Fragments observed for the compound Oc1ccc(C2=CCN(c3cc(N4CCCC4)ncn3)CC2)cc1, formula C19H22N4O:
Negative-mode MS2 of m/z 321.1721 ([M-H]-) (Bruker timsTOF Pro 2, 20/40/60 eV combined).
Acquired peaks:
# moderate, 5-30%
130.041 [C7H4N3-], 321.174 [C19H21N4O-], 117.034 [C8H5O-]
# major, above 30% of base peak
145.066 [C10H9O-]
Ion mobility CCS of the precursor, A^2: 196.2
